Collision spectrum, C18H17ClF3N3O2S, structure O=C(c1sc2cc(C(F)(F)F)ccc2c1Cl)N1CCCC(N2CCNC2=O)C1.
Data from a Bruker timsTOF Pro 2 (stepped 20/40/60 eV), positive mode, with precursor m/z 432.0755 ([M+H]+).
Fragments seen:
[99.056,20] C4H7N2O+, [152.119,26], [196.109,97] C9H14N3O2+, [234.960,170] C9H3ClF3S+, [262.954,999] C10H3ClF3OS+, [346.029,123] C15H12ClF3NOS+, [432.076,615] C18H18ClF3N3O2S+
Ion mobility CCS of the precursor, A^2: 193.0
